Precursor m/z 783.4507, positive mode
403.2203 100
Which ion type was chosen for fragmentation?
[2M+Na]+
Identify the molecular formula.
C20H32N2O5
Which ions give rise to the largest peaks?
403.2203 C20H32N2NaO5+
Determine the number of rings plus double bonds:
6
Instrument:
Bruker timsTOF Pro 2
CE:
20 eV
Collision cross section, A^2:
274.7
